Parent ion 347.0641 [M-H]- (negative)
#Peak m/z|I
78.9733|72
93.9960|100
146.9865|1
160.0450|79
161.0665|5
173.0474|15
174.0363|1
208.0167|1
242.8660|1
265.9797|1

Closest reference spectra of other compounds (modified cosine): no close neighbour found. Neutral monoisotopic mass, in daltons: 348.0711. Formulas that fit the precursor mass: C14H18ClFN2O3S (+0.9 ppm), C13H17ClN2O7 (-3.0 ppm), C8H19ClFN6O2PS (+3.8 ppm), C15H13FN4O3S (+6.1 ppm); 117 CHNOPSFCl formulas within 10 ppm. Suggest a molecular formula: C14H18ClFN2O3S. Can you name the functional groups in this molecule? amide; sulfonamide; benzene ring; aryl fluoride; aryl chloride. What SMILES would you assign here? CS(=O)(=O)NC1CCCC1CNC(=O)c1ccc(F)cc1Cl. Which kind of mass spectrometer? Bruker timsTOF Pro 2. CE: 60 eV. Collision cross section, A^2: 194.0.
